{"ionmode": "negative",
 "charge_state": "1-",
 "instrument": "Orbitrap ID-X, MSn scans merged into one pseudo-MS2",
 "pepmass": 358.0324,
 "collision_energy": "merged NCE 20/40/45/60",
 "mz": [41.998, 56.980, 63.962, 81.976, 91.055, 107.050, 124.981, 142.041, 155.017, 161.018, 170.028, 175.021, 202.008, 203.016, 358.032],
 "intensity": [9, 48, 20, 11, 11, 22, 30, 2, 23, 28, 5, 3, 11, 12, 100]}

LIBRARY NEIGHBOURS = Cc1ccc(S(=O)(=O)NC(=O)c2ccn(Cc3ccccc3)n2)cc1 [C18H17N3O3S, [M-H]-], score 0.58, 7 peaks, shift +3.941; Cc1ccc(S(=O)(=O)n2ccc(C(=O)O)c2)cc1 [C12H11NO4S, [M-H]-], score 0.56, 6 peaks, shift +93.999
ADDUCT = [M-H]-
FORMULA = C16H13N3O3S2
FRAGMENTS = 161.018 C8H5N2S-; 155.017 C7H7O2S-; 124.981 C4HN2OS-
SMILES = Cc1ccc(S(=O)(=O)NC(=O)c2csc(-c3ccccn3)n2)cc1
